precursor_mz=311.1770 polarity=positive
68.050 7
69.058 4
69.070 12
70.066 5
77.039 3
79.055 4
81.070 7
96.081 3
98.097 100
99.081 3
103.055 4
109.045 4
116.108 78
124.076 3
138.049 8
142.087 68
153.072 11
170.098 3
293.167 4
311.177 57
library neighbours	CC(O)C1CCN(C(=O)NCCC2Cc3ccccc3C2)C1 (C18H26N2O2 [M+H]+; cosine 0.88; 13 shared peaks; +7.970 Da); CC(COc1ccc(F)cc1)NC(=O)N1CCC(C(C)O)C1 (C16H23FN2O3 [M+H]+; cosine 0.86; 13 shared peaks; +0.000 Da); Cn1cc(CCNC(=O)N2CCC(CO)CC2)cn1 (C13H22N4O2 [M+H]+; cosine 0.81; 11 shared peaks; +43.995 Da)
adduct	[M+H]+
formula	C16H23FN2O3
rdbe	6
name	N-[2-(4-fluoro-3-methoxyphenyl)ethyl]-3-(1-hydroxyethyl)pyrrolidine-1-carboxamide
smiles	C(CNC(=O)N1CCC(C(C)O)C1)c1ccc(F)c(OC)c1
instrument	Bruker timsTOF Pro 2
collision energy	stepped 20/40/60 eV
ccs	167.3
